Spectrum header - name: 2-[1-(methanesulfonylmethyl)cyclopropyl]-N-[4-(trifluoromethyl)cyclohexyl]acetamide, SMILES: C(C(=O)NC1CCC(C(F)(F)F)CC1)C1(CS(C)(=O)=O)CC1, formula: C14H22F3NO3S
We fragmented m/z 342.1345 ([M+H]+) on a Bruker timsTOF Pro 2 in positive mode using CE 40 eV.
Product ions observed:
strong (>30%): 111.0616 131.0675 [C7H9F2+] 147.0483 [C6H11O2S+] 151.0737 [C7H10F3+]
medium (5-30%): 81.0015 [CH5O2S+] 83.0502 [C5H7O+] 84.0579 [C5H8O+] 175.0431 [C7H11O3S+]
